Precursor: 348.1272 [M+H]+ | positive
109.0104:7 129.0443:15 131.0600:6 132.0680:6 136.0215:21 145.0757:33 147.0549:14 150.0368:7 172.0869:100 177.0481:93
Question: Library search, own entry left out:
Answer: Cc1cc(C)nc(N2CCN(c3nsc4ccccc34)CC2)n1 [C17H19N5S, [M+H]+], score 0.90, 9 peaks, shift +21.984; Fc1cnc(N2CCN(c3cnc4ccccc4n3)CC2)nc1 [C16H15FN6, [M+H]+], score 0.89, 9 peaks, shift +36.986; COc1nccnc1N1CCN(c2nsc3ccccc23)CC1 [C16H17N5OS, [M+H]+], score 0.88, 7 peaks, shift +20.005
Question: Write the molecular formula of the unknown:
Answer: C19H17N5S
Question: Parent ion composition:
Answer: C19H18N5S+
Question: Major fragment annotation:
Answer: 177.0481 C9H9N2S+; 172.0869 C10H10N3+; 136.0215 C7H6NS+; 131.0600 C8H7N2+; 129.0443 C8H5N2+
Question: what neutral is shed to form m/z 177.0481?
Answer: C10H9N3
Question: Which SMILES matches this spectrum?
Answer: c1ccc2nc(N3CCN(c4nsc5ccccc45)CC3)cnc2c1
Question: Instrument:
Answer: Orbitrap ID-X
Question: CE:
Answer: NCE 60
